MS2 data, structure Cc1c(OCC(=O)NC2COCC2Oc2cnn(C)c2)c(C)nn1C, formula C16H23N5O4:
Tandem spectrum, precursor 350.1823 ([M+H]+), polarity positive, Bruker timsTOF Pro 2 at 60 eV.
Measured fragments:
70.066	6	C4H8N+
80.051	6	C5H6N+
82.066	9	C5H8N+
86.061	4	C4H8NO+
95.061	9	C5H7N2+
96.081	9
97.076	27	C5H9N2+
98.048	9
98.060	5	C5H8NO+
99.056	7	C4H7N2O+
109.076	10	C6H9N2+
110.084	16	C6H10N2+
111.092	44	C6H11N2+
121.076	8	C7H9N2+
124.063	5
125.071	29	C6H9N2O+
126.078	9
127.087	43	C6H11N2O+
137.071	4	C7H9N2O+
139.087	100	C7H11N2O+
